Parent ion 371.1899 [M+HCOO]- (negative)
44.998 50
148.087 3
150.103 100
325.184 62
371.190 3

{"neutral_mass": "326.1918", "formula": "C16H24F2N4O", "precursor_ion": "C17H25F2N4O3-", "fragments": "325.184 C16H23F2N4O-, 150.103 C8H12N3-, 148.087 C8H10N3-", "smiles": "O=C(NCC1CCCCC1(F)F)N1CCC(c2cnc[nH]2)CC1", "instrument": "Orbitrap ID-X", "collision_energy": "stepped or merged NCE 15/20/60"}
